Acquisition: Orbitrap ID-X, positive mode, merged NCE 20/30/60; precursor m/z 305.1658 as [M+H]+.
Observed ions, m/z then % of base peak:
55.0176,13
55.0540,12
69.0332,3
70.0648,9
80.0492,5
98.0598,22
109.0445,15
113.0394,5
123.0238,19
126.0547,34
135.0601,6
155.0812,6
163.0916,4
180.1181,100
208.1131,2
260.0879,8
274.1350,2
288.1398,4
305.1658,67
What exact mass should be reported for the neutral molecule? 304.1587. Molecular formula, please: C17H21FN2O2. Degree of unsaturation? 8. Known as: 4-{3-[(4-fluorophenyl)methyl]pyrrolidine-1-carbonyl}piperidin-2-one. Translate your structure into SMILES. O=C1CC(C(=O)N2CCC(Cc3ccc(F)cc3)C2)CCN1.
